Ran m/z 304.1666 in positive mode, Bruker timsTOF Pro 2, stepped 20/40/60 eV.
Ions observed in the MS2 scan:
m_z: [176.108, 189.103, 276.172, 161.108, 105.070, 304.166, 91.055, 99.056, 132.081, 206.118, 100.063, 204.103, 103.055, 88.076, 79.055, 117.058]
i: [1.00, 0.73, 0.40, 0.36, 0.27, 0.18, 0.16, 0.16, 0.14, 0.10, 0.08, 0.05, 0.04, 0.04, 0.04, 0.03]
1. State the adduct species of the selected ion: [M+H]+
2. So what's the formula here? C16H21N3O3
3. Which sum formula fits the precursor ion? C16H22N3O3+
4. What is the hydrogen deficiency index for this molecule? 8
5. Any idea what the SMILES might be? O=C1CN(C(C(=O)N2CCOCC2)c2ccccc2)CCN1
